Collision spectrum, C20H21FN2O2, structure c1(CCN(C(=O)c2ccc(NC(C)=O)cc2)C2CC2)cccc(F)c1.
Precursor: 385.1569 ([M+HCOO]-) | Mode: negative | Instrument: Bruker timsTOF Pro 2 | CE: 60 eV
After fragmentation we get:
92.0498,23 [C6H6N-]  117.0454,4  118.0294,8 [C7H4NO-]  132.0822,16 [C9H10N-]  133.0532,100 [C8H7NO-]  147.0562,20 [C8H7N2O-]  147.0686,5 [C9H9NO-]  159.0577,7  160.0404,3 [C9H6NO2-]  161.0479,4 [C9H7NO2-]  187.0886,5  189.0676,36  201.0680,10  217.0985,4 [C12H13N2O2-]  229.0969,14 [C13H13N2O2-]
Ion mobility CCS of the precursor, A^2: 270.3
